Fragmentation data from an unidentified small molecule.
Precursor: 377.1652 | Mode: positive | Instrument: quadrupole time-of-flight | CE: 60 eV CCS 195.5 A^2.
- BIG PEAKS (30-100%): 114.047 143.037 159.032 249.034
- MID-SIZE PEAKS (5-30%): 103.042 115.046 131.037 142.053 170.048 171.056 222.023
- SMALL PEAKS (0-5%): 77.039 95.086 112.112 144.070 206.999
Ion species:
[M+H]+
Enter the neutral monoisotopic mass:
376.1569
m/z 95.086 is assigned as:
C7H11+
Give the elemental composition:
C18H24N4O3S
Suggested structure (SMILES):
c1ccc(-n2cc(C(=O)N3CCCC(C)C3CN)cn2)c(S(C)(=O)=O)c1
Name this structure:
1-{1-[1-(2-methanesulfonylphenyl)-1H-pyrazole-4-carbonyl]-3-methylpiperidin-2-yl}methanamine
